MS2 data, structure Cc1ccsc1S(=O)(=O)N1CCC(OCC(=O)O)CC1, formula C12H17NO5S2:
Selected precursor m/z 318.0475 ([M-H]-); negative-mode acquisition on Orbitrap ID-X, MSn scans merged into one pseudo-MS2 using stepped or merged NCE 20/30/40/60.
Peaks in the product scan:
61.9706=2; 63.9623=4; 70.9961=8; 71.0502=25
75.0083=6; 77.9655=100; 97.0117=11; 129.0555=2
160.9734=2; 175.9845=62; 260.0418=25; 318.0474=17
